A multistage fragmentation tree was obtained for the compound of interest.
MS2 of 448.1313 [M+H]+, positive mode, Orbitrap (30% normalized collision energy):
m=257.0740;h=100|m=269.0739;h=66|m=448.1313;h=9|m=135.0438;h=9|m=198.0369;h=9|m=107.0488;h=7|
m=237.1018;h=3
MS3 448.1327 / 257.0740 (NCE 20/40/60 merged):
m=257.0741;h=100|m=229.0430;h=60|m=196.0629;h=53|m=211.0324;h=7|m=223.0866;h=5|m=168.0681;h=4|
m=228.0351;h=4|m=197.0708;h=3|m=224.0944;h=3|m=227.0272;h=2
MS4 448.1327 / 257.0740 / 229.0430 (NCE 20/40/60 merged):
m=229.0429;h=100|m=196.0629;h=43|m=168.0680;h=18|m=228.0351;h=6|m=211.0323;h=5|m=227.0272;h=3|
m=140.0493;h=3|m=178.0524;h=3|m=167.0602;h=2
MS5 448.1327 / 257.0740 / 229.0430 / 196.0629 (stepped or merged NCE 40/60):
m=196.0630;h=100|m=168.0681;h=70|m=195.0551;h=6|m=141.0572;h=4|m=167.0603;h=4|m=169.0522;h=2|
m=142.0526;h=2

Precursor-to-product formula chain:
C24H22N3O4S+, minus C10H9NO3 gives C14H13N2OS+, minus C2H4 gives C12H9N2OS+, minus HS gives C12H8N2O+
FORMULA	C24H21N3O4S
SMILES	CCN1C(=O)c2cccnc2Sc2cc(CNC(=O)C3COc4ccccc4O3)ccc21
